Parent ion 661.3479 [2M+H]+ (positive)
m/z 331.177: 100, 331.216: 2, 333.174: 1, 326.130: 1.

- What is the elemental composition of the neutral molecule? C17H22N4O3
- Which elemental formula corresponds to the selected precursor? C34H45N8O6+
- Which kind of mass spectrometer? Bruker timsTOF Pro 2
- Collision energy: 20 eV
- CCS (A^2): 263.3
